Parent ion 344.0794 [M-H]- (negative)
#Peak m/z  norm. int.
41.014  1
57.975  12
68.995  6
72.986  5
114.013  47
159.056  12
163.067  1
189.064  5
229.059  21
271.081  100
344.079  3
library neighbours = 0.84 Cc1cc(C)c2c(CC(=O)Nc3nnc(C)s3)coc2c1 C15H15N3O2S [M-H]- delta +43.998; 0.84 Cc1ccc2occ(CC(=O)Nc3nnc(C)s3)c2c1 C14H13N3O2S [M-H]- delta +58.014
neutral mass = 345.0871
formula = C13H14F3N5OS
smiles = Cc1nnc(NC(=O)Cn2nc(C(F)(F)F)c3c2CCCC3)s1
instrument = Orbitrap ID-X
collision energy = NCE 45
